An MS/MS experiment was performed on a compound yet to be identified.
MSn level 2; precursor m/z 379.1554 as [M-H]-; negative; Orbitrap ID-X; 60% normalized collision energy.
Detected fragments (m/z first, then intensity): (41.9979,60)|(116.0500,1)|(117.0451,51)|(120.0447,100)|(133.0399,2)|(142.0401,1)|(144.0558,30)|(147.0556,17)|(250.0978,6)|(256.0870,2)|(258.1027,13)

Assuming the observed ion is [M-H]-, M is 379.1554 + 1.0073 = 380.1627 Da.
Exam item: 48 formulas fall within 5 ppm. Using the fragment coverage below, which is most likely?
C16H24N6O3S -1.0 ppm, 98%
C14H18F2N10O -1.7 ppm, 98%
C24H20N4O -2.7 ppm, 100%
C18H25ClN4O3 +3.0 ppm, 95%
best_formula=C24H20N4O ppm_error=-2.7 rdbe=17
Main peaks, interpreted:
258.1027 C17H12N3-, loss of C7H7NO
250.0978 C15H12N3O-, loss of C9H7N
144.0558 C8H6N3-, loss of C16H13NO
120.0447 C7H6NO-, loss of C17H13N3
117.0451 C7H5N2-, loss of C17H14N2O
41.9979 CNO-, loss of C23H19N3; cyanate
Explained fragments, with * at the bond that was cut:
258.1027 *C(Cc1c[nH]c2ccccc12)c1nc2ccccc2[nH]1
250.0978 *C(NC(=O)c1ccccc1)c1nc2ccccc2[nH]1
144.0558 *NC(*)c1nc2ccccc2[nH]1
120.0447 *NC(=O)c1ccccc1
Structure: O=C(NC(Cc1c[nH]c2ccccc12)c1nc2ccccc2[nH]1)c1ccccc1 (C24H20N4O).
